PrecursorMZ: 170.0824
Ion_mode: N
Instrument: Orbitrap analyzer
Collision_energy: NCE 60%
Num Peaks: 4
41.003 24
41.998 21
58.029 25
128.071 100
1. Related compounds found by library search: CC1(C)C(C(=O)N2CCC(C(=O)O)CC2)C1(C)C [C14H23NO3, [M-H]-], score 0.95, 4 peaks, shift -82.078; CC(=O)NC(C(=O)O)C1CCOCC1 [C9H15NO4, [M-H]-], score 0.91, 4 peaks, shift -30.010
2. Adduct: [M-H]-
3. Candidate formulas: C8H13NO3 (+0.8 ppm)
4. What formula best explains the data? C8H13NO3
5. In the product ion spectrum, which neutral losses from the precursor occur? C2H2O (ketene) to 128.071
6. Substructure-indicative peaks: 41.998 = cyanate
7. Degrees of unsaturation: 3
8. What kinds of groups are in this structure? carboxylic acid, amide
9. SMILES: CC(=O)NC1(C(=O)O)CCCC1
10. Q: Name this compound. 1-acetamidocyclopentane-1-carboxylic acid
